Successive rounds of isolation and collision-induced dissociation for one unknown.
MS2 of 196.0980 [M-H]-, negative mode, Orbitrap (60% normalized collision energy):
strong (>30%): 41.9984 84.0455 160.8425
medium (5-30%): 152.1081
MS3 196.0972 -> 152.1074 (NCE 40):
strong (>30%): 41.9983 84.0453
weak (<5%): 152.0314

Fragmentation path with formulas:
C10H14NO3- -(CO2)-> C9H14NO-
{"formula": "C10H15NO3", "smiles": "C(=O)(C1CC1)N1CCCC(C(=O)O)C1"}
